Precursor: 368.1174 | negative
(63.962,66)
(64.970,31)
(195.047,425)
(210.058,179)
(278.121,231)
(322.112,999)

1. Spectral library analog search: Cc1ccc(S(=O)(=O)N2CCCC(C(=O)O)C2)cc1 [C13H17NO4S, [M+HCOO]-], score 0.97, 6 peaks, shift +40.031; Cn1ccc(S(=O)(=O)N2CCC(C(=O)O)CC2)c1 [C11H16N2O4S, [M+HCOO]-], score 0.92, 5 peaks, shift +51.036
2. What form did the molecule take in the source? [M+HCOO]-
3. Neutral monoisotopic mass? 323.1191
4. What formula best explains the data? C16H21NO4S
5. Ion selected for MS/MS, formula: C17H22NO6S-
6. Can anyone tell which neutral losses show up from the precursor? CH2O2 (formic acid from the adduct) to 322.112
7. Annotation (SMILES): O=C(O)C1CCN(S(=O)(=O)c2ccc3c(c2)CCCC3)CC1
8. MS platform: Orbitrap ID-X
9. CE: NCE 15/20/60 merged
